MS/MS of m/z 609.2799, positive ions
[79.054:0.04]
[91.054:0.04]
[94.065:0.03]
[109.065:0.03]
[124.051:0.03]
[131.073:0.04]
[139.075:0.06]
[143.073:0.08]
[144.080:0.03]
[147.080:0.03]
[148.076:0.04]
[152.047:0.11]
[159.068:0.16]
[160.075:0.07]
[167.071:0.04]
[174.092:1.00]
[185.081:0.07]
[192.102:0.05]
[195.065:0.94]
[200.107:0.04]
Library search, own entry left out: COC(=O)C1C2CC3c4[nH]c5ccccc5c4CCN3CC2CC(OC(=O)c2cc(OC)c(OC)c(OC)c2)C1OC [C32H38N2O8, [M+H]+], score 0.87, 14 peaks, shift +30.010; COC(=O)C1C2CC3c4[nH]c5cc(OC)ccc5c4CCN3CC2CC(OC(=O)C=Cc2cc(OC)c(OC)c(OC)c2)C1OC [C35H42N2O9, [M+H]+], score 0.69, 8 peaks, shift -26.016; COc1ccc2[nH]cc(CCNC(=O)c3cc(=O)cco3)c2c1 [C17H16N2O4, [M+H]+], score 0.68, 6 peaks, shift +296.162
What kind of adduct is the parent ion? [M+H]+
Candidate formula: C33H40N2O9
Fragment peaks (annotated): 195.065 C10H11O4+; 174.092 C11H12NO+; 159.068 C10H9NO+
Which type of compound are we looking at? Yohimbine alkaloids
What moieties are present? ester, methoxy, tertiary amine, benzene ring, indole, piperidine
2D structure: COC(=O)C1C2CC3c4[nH]c5cc(OC)ccc5c4CCN3CC2CC(OC(=O)c2cc(OC)c(OC)c(OC)c2)C1OC
Compound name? reserpine
MS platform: Orbitrap ID-X
CE: NCE 60%
